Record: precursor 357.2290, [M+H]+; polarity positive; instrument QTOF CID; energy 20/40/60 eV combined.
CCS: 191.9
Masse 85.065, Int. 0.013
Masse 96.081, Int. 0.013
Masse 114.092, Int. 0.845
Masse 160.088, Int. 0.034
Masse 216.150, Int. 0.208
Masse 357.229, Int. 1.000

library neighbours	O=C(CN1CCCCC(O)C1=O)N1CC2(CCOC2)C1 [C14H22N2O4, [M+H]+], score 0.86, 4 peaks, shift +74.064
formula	C20H28N4O2
groups	amide; alcohol; tertiary amine; benzene ring; pyrrolidine; pyrazole
smiles	CC(C)(C)c1cc(NC(=O)CN2CCCC2CO)n(-c2ccccc2)n1
